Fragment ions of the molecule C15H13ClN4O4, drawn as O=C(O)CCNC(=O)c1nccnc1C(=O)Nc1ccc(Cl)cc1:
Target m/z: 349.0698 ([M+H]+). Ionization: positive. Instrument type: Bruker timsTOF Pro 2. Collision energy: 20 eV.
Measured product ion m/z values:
90.056;44|162.031;140|178.062;37|204.041;629|222.051;1000|259.039;51|260.023;275|331.059;71|349.070;167
Collision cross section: 181.6
